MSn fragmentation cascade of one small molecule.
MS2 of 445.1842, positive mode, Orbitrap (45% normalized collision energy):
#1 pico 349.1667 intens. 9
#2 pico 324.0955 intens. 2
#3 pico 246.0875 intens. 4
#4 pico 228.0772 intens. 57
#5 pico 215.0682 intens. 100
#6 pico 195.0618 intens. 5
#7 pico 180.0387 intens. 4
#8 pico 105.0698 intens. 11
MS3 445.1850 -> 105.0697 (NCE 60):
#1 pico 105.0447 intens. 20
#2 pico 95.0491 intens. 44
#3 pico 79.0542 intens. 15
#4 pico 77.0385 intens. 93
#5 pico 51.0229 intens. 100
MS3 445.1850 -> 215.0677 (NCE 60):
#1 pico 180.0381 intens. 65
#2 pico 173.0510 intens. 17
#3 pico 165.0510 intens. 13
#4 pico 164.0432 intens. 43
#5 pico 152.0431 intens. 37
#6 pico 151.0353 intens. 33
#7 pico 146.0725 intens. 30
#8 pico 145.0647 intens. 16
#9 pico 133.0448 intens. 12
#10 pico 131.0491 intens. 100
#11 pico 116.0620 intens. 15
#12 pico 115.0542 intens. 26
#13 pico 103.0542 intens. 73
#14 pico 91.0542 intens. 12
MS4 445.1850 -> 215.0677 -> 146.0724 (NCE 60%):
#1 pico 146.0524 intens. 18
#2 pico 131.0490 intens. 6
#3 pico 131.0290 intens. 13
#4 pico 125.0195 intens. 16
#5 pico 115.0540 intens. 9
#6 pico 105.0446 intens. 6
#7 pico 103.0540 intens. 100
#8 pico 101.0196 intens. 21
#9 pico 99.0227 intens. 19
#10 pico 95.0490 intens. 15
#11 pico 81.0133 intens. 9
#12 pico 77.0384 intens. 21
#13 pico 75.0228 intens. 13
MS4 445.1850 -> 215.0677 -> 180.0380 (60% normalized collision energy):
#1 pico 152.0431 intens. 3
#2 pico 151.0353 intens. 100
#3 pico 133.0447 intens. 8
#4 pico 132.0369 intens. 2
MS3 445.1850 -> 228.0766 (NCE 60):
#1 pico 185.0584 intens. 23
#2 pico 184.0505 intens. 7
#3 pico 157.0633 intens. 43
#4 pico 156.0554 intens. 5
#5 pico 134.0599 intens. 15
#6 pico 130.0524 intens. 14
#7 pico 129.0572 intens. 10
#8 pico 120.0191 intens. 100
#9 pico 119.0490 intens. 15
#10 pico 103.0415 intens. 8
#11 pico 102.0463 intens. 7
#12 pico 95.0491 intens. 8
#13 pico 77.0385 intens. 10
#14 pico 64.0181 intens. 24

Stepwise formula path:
C23H24F3N4O2+ -(C15H15F3N4O2)-> C8H9+
C23H24F3N4O2+ -(C12H14N4O)-> C11H10F3O+ -(CF3)-> C10H10O+
C23H24F3N4O2+ -(C12H14N4O)-> C11H10F3O+ -(CH4F)-> C10H6F2O+
C23H24F3N4O2+ -(C11H14F3N)-> C12H10N3O2+
Q: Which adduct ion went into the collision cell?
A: [M+H]+
Q: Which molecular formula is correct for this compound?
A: C23H23F3N4O2
Q: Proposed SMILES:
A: COc1ccc(C2CC(C(F)(F)F)n3ncc(C(=O)NCCc4ccccc4)c3N2)cc1
